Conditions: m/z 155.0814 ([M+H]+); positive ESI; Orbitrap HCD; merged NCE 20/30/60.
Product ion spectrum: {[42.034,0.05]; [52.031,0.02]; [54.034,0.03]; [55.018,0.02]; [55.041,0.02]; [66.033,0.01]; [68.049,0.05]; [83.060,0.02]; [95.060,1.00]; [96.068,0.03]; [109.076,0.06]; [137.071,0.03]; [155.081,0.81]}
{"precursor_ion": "C7H11N2O2+", "formula": "C7H10N2O2", "groups": "carboxylic acid, pyrazole", "smiles": "c1cc(CCC(=O)O)n(C)n1"}
